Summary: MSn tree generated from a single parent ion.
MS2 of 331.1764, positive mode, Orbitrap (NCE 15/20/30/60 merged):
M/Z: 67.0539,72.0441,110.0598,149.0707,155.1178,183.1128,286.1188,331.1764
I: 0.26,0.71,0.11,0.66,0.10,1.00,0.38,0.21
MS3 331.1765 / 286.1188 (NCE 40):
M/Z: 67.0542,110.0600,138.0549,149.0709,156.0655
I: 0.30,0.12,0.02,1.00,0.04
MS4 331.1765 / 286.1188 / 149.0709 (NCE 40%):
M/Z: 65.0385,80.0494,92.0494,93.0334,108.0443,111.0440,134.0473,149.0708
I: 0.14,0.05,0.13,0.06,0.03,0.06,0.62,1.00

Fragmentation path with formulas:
C17H23N4O3+, minus C2H7N gives C15H16N3O3+, minus C7H7NO2 gives C8H9N2O+
By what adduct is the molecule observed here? [M+H]+
Molecular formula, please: C17H22N4O3
Connectivity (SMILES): c1ccc2nc(N(C)C(=O)C3CCN(C(=O)N(C)C)CC3)oc2c1
